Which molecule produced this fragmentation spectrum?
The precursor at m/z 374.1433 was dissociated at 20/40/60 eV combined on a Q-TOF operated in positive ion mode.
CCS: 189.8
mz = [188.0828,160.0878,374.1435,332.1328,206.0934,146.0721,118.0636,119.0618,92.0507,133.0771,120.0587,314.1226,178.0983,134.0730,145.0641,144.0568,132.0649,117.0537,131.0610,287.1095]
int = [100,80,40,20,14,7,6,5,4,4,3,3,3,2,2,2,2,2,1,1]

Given [M+H]+, one obtains M = 374.1433 - 1.0073 = 373.1360 Da.
88 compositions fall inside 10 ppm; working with C18H17F2N5O2 (+2.7 ppm; RDBE 12).
Key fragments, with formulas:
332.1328 C16H16F2N5O+, loss of ketene (C2H2O)
314.1226 C16H14F2N5+, loss of C2H4O2
Fragment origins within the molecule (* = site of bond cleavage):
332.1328 *Nc1cc(F)c(F)cc1NC(=O)c1cc(C)nc2c1c(C)nn2C
Output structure Fc1cc(NC(C)=O)c(NC(=O)c2cc(C)nc3c2c(C)nn3C)cc1F, formula C18H17F2N5O2.
